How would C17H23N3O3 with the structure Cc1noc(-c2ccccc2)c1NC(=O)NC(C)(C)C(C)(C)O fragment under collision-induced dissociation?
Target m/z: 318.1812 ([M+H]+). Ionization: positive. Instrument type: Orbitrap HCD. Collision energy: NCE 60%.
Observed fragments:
strong (>30%): 134.060 55.054 [C4H7+] 106.065 [C7H8N+] 83.085 [C6H11+] 100.112 [C6H14N+] 105.033
medium (5-30%): 79.054 [C6H7+] 130.065 [C9H8N+]
